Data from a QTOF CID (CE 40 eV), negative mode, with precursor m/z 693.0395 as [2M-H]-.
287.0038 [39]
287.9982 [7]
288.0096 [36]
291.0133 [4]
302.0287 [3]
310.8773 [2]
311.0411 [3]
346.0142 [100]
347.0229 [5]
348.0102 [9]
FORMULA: C13H14ClNO6S
SMILES: C1(C(=O)Nc2ccc(OCC(=O)O)c(Cl)c2)CCS(=O)(=O)C1
NAME: 2-[2-chloro-4-(1,1-dioxo-1lambda6-thiolane-3-amido)phenoxy]acetic acid
